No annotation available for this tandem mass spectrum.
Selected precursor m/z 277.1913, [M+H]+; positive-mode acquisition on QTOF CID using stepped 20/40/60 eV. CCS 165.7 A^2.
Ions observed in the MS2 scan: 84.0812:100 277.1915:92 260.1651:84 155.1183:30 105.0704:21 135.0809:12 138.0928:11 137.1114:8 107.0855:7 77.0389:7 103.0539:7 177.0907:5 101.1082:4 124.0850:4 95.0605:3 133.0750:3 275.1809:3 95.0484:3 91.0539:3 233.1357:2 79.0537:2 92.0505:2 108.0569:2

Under [M+H]+, neutral M equals 277.1913 - 1.0073 = 276.1840 Da.
Against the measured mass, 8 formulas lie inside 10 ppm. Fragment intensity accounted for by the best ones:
C16H24N2O2 +0.9 ppm, 95%
C9H24N8S -1.6 ppm, 80%
C13H25FN2O3 -3.2 ppm, 72%
C11H25ClN6 +4.0 ppm, 74%
C9H21FN8O +6.5 ppm, 79%
Highest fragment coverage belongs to C16H24N2O2, which deviates by +0.9 ppm and has RDBE 6.
MS2 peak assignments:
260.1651 C16H22NO2+, loss of ammonia (H3N)
155.1183 C8H15N2O+, loss of C8H10O
138.0928 C8H12NO+, loss of C8H13NO
135.0809 C9H11O+, loss of C7H14N2O
107.0855 C8H11+, loss of C8H14N2O2
105.0704 C8H9+, loss of C8H16N2O2
103.0539 C8H7+, loss of C8H18N2O2
84.0812 C5H10N+, loss of C11H15NO2; tetrahydropyridinium (piperidine type)
77.0389 C6H5+, loss of C10H20N2O2; phenyl
Pieces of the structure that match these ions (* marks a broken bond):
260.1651 *C1CCCN(C(=O)CCOc2ccc(C)c(C)c2)C1
155.1183 *CCC(=O)N1CCCC(N)C1
138.0928 *CCC(=O)N1CCCC(*)C1
135.0809 *COc1ccc(C)c(C)c1
It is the C16H24N2O2 compound drawn as Cc1ccc(OCCC(=O)N2CCCC(N)C2)cc1C.
